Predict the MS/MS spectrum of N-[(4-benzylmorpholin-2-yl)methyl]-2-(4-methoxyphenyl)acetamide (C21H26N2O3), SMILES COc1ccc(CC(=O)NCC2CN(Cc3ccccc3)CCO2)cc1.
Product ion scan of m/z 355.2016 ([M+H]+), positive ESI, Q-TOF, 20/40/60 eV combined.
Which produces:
[91.0545, 100] [C7H7+]
[355.2026, 90] [C21H27N2O3+]
[121.0653, 22] [C8H9O+]
[190.1231, 9] [C12H16NO+]
[207.1496, 9] [C12H19N2O+]
[117.1026, 5] [C5H13N2O+]
[211.1122, 5]
[100.0758, 5] [C5H10NO+]
[98.0603, 5] [C5H8NO+]
[65.0390, 2] [C5H5+]
Ion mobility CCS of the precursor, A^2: 183.5
